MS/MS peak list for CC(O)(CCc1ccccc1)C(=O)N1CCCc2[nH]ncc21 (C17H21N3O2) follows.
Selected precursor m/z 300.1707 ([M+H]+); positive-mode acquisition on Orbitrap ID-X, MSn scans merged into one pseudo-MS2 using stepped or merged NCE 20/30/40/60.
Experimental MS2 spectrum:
65.038 (38), 69.045 (11), 70.065 (15), 80.049 (11), 91.054 (100), 96.056 (23), 97.076 (28), 124.087 (76), 282.160 (31), 300.171 (85)
